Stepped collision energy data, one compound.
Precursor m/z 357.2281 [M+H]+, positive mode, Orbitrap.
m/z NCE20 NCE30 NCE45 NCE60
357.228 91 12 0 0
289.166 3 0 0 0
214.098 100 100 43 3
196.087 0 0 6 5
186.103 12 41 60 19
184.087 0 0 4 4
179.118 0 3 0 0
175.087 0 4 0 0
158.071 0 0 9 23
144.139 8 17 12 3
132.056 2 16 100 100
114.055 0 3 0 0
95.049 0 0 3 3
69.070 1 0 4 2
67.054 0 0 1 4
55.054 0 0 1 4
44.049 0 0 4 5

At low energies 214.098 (C12H12N3O+) dominates the spectrum; 132.056 (C7H6N3+) does so at high energies.
Give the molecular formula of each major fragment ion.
214.098 C12H12N3O+, 186.103 C11H12N3+, 158.071 C9H8N3+, 144.139 C8H18NO+, 132.056 C7H6N3+
Neutral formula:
C20H28N4O2
2D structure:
CC(C)C1CN(C(=O)C2CCN(c3ccc(C#N)cn3)CC2)CCCO1
